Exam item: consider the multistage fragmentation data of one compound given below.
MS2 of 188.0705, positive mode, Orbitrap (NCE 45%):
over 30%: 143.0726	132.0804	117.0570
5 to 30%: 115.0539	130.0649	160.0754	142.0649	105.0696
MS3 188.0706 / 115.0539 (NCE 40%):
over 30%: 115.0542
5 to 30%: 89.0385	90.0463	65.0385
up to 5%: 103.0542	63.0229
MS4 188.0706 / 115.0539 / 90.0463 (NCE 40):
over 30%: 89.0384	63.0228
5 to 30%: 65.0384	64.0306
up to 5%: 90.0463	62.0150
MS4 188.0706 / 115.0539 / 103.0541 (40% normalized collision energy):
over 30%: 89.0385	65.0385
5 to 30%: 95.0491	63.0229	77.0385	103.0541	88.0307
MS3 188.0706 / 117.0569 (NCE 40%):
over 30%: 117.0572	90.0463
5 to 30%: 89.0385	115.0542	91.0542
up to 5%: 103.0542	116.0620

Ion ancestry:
C11H10NO2+, minus C2H3NO2 gives C9H7+, minus C2H gives C7H6+
C11H10NO2+, minus C2H3NO2 gives C9H7+, minus C gives C8H7+
C11H10NO2+, minus C3H3O2 gives C8H7N+
Which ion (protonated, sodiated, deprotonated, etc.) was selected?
[M+H-H2O]+
Empirical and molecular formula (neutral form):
C11H11NO3
Structure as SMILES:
c1c(CO)c2ccccc2n1CC(=O)O
